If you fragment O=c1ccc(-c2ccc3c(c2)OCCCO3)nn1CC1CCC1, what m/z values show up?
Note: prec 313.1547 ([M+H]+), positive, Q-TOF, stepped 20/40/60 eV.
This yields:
dominant [above 30% of base peak] | 245.0927 [C13H13N2O3+] 313.1553 [C18H21N2O3+]
intermediate [5-30%] | 131.0591 [C8H7N2+] 147.0556 [C8H7N2O+] 159.0559 [C9H7N2O+] 204.0537 [C10H8N2O3+] 217.0612 [C11H9N2O3+]
minor [below 5%] | 77.0387 [C6H5+] 107.0131 [C6H3O2+] 124.0397 160.0526 165.0790 175.0508 [C9H7N2O2+] 176.0603 187.0504 [C10H7N2O2+] 189.0660 [C10H9N2O2+]
Ion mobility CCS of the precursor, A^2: 179.8
